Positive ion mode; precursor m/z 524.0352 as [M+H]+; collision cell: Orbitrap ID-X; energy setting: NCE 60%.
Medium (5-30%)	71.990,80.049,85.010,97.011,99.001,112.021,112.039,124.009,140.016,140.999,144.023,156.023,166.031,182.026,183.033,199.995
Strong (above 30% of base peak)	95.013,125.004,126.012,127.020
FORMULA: C19H17N5O7S3
CLASS: Lactams / Beta lactams
GROUPS: carboxylic acid, amide, lactam, thioether, furan, thiazole
NAME: Ceftiofur
SMILES: CON=C(C(=O)NC1C(=O)N2C(C(=O)O)=C(CSC(=O)c3ccco3)CSC12)c1csc(N)n1
